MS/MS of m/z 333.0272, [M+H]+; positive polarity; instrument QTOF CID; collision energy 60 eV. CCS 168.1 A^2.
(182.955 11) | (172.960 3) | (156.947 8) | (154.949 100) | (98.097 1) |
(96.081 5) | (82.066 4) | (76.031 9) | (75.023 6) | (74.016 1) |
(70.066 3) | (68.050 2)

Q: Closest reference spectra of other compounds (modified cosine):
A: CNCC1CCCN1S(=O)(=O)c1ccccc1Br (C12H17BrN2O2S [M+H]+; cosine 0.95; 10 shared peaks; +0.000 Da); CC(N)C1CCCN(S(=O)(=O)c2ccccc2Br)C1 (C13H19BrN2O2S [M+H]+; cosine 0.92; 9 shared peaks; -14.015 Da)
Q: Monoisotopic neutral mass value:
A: 332.0194
Q: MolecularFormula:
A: C12H17BrN2O2S
Q: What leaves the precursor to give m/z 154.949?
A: C6H14N2O2S
Q: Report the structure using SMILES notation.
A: CNCC1CCCN1S(=O)(=O)c1cccc(Br)c1
